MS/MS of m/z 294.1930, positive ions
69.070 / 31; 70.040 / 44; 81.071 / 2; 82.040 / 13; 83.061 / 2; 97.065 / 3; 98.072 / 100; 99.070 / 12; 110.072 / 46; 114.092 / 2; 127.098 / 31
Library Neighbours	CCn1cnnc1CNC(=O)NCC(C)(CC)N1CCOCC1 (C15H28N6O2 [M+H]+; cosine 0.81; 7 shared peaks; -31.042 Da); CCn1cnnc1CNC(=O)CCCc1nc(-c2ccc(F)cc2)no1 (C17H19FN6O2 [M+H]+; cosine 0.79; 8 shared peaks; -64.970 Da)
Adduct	[M+H]+
Neutral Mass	293.1852
Formula	C14H23N5O2
Precursor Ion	C14H24N5O2+
Smiles	CCn1cnnc1CNC(=O)CCNC(=O)C1CCCC1
Instrument	Bruker timsTOF Pro 2
Collision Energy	60 eV
Ccs	168.5
